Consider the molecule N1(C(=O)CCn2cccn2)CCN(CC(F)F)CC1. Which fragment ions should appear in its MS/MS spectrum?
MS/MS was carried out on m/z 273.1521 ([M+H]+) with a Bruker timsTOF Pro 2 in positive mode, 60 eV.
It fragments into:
- MAJOR (above 30% of base peak): 69.045 [C3H5N2+] 88.056 [C4H7FN+] 108.062 [C4H8F2N+] 151.105 [C6H13F2N2+]
- MODERATE (5-30%): 70.029 [C3H4NO+] 92.031 [C3H4F2N+] 120.062 [C5H8F2N+] 135.074 [C5H9F2N2+]
Collision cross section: 161.3
